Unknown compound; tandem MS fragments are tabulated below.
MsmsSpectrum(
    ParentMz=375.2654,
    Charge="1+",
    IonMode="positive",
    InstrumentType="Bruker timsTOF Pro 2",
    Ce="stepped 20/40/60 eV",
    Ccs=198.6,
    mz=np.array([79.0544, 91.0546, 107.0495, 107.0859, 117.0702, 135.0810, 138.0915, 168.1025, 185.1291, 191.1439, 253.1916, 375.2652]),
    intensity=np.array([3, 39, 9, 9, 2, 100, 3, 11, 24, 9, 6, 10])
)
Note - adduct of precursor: [M+H]+. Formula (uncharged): C22H34N2O3. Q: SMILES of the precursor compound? CC(C)CC(NC(=O)N1CCC2(CCCOC2)C1)c1ccccc1OCC.
